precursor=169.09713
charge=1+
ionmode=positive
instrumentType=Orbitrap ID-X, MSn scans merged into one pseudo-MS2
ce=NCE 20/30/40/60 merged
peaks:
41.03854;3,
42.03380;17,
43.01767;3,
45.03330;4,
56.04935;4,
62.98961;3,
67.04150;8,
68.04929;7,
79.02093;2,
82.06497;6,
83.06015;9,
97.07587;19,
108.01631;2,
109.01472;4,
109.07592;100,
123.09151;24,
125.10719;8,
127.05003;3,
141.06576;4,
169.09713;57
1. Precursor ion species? [M+H]+
2. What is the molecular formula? C8H12N2O2
3. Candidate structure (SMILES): CC(CC(=O)O)c1cnn(C)c1
